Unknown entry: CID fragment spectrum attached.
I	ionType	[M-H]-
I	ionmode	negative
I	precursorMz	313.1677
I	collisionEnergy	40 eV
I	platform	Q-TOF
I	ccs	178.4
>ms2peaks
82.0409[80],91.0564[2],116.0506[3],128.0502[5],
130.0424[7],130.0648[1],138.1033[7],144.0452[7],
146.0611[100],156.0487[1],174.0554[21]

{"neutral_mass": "314.1743", "precursor_ion": "C17H21N4O2-", "fragments": "174.0554 C10H8NO2-; 146.0611 C9H8NO-; 144.0452 C9H6NO-; 138.1033 C7H12N3-; 130.0424 C7H4N3-; 128.0502 C9H6N-; 82.0409 C3H4N3-", "formula": "C17H22N4O2", "rdbe": "9", "groups": "alcohol, urea, benzene ring, pyrazole", "smiles": "CCCCn1nccc1NC(=O)NC1c2ccccc2CC1O"}
